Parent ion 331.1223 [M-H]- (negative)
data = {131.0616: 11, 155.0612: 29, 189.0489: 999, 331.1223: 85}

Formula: C16H20N4O2S
Precursor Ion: C16H19N4O2S-
Fragments: 189.0489 C10H9N2S-
Smiles: N(C)(C)C(=O)C(C)NC(=O)Nc1cccnc1-c1ccc(C)s1
Instrument: Bruker timsTOF Pro 2
Collision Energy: 20 eV
Ccs: 191.2
